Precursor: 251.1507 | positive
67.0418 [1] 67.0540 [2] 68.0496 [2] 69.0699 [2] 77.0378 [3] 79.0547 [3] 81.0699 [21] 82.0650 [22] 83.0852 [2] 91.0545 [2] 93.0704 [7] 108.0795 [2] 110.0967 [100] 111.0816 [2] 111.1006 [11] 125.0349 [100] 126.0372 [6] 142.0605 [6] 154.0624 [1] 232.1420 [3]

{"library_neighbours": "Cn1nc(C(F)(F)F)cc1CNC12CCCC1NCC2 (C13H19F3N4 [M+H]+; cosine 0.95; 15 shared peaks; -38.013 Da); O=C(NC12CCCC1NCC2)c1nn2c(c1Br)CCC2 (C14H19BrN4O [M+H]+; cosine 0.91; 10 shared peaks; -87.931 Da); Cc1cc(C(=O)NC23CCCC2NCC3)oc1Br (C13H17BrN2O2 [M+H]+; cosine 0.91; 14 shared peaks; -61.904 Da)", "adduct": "[M+H]+", "formula": "C12H18N4O2", "precursor_ion": "C12H19N4O2+", "fragments": "125.0349 C5H5N2O2+, 110.0967 C7H12N+, 93.0704 C7H9+, 82.0650 C5H8N+, 81.0699 C6H9+", "smiles": "Cn1nc(C(=O)NC23CCCC2NCC3)cc1O", "name": "5-hydroxy-1-methyl-N-{octahydrocyclopenta[b]pyrrol-3a-yl}-1H-pyrazole-3-carboxamide", "instrument": "Bruker timsTOF Pro 2", "collision_energy": "40 eV", "ccs": "160.1"}
